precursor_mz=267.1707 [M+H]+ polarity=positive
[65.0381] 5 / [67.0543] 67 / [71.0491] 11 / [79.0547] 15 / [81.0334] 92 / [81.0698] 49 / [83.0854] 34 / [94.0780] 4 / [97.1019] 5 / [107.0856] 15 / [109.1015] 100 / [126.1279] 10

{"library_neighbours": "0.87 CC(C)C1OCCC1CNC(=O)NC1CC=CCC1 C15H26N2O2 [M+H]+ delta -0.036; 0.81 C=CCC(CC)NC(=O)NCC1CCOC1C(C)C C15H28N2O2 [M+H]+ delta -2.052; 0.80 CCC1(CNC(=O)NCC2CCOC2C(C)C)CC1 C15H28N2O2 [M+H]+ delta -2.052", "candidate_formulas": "C14H22N2O3 (+1.4 ppm), C12H24F2N2S (+2.2 ppm), C8H23N6O2P (+5.3 ppm); 12 CHNOPSFCl formulas within 10 ppm", "formula": "C14H22N2O3", "fragments": "109.1015 C8H13+; 81.0334 C5H5O+; 67.0543 C5H7+", "smiles": "CC(C)C1OCCC1CNC(=O)NCc1ccoc1", "instrument": "Bruker timsTOF Pro 2", "collision_energy": "40 eV", "ccs": "161.7"}
